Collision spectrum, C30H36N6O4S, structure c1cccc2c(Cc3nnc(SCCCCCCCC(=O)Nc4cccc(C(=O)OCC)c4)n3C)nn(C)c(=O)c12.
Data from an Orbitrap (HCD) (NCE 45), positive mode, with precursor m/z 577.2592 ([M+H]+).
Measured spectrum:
55.054 : 11%
97.101 : 7%
120.044 : 3%
164.034 : 2%
226.123 : 2%
244.133 : 15%
288.092 : 100%
384.185 : 3%
412.181 : 21%
